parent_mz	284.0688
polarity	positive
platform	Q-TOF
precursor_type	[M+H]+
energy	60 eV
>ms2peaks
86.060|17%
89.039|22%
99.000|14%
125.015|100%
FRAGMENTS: 125.015 C7H6Cl+; 89.039 C7H5+; 86.060 C4H8NO+
DIAGNOSTIC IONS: 125.015 = chlorobenzyl
FORMULA: C13H14ClNO4
RDBE: 7
GROUPS: carboxylic acid; amide; benzene ring; morpholine; aryl chloride
SMILES: O=C(O)C1COCCN1C(=O)Cc1cccc(Cl)c1
